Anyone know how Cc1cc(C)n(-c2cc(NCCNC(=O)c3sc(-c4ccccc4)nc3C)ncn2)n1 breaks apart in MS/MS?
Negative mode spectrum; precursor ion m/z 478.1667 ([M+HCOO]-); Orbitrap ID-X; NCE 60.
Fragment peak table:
70.9954:100 41.9980:45[CNO-] 174.0373:8 188.0929:6 61.9878:3 44.9977:2
